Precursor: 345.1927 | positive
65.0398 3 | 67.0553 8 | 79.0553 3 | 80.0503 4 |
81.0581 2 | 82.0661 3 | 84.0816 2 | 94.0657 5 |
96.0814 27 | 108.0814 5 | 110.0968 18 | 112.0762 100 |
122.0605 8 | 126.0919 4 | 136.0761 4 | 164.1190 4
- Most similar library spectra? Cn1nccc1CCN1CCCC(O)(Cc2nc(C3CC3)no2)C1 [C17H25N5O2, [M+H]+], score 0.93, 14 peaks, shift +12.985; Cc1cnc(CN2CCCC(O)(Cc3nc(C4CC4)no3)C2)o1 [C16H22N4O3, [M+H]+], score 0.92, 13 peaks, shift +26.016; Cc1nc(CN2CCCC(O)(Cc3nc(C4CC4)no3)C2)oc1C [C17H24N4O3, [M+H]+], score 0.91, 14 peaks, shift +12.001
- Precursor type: [M+H]+
- Mass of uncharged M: 344.1848
- From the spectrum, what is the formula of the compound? C18H24N4O3
- Assign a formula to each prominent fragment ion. 112.0762 C6H10NO+, 110.0968 C7H12N+, 96.0814 C6H10N+
- Total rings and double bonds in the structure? 9
- Tentative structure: OC1(Cc2nc(C3CC3)no2)CCCN(Cc2ncc(C3CC3)o2)C1
- Instrument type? Bruker timsTOF Pro 2
- Collision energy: 60 eV
- CCS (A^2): 186.7
